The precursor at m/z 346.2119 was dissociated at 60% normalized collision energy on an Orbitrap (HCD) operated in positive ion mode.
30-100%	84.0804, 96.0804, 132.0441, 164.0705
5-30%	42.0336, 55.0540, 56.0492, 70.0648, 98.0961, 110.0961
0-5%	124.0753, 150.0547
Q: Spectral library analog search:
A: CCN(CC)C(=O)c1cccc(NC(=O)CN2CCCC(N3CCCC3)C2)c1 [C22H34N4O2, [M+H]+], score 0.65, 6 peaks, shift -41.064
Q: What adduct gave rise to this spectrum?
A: [M+H]+
Q: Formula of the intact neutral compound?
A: C19H27N3O3
Q: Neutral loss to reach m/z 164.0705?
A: C10H18N2O
Q: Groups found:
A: ester, amide, methoxy, tertiary amine, benzene ring, piperidine, pyrrolidine
Q: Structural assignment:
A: COC(=O)c1ccccc1NC(=O)CN1CCC(N2CCCC2)CC1
Q: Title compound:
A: methyl 2-({[4-(1-pyrrolidinyl)-1-piperidinyl]acetyl}amino)benzoate
